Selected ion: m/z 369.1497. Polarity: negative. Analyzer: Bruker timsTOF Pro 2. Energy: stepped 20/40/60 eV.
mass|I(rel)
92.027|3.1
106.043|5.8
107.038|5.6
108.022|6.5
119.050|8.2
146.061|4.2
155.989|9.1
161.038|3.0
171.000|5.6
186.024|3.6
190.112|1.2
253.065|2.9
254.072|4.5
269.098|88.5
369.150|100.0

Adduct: [M-H]-
Formula: C17H26N2O5S
Smiles: CC(C)(C)OC(=O)N1CCC(NS(=O)(=O)c2ccc(OC)cc2)CC1
